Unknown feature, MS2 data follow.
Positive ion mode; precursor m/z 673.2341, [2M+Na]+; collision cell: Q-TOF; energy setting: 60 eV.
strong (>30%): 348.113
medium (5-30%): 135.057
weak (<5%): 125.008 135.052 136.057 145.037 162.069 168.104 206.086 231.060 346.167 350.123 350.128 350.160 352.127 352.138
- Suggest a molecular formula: C18H16FN3O2
- Substructures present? amide, alcohol, benzene ring, pyrrolidine, pyrazole, aryl fluoride
- Tentative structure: C(=O)(c1n[nH]c2ccccc12)N1CC(O)CC1c1ccc(F)cc1
